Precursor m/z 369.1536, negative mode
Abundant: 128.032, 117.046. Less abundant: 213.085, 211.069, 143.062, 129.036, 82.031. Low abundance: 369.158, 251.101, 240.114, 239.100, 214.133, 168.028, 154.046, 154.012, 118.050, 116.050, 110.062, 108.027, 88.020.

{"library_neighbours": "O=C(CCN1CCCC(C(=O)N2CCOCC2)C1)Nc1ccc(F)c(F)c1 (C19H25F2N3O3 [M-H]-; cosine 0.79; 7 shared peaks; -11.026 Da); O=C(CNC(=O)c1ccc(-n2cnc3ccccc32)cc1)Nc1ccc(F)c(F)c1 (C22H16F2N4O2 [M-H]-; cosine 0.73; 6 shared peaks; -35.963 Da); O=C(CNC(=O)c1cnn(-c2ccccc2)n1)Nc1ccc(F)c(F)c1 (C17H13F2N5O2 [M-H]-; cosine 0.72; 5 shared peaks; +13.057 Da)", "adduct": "[M-H]-", "candidate_formulas": "C20H20F2N4O (+1.0 ppm), C18H30Cl2F2O (-8.9 ppm), C19H28ClFN2S (-10.0 ppm); 81 CHNOPSFCl formulas within 10 ppm", "formula": "C20H20F2N4O", "fragments": "143.062 C9H7N2-; 128.032 C6H4F2N-; 117.046 C7H5N2-", "rdbe": "12", "groups": "amide, tertiary amine, aniline nitrogen, nitrile, benzene ring, aryl fluoride", "smiles": "N#Cc1ccccc1N1CCCN(CC(=O)Nc2ccc(F)c(F)c2)CC1", "name": "2-[4-(2-cyanophenyl)-1,4-diazepan-1-yl]-N-(3,4-difluorophenyl)acetamide", "instrument": "Bruker timsTOF Pro 2", "collision_energy": "40 eV", "ccs": "188.5"}
